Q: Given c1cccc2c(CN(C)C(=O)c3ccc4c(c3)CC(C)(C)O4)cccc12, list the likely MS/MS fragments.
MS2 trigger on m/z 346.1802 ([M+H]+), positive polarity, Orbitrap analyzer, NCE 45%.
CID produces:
mz = [81.0331, 141.0696, 175.0754, 266.1291, 346.1785]
h = [7.0, 100.0, 15.1, 3.0, 6.2]
label = ["", "C11H9+", "C11H11O2+", "", "C23H24NO2+"]
